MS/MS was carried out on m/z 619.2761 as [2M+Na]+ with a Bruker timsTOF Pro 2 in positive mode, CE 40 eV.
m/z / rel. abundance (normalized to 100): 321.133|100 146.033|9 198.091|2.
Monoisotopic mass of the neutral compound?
298.1430
Annotated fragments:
321.133 C16H18N4NaO2+, 146.033 C5H5N3NaO+
Composition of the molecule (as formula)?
C16H18N4O2
Total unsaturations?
10
Any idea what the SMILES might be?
Cn1ccc(NC(=O)N2CC=C(c3ccc(O)cc3)CC2)n1
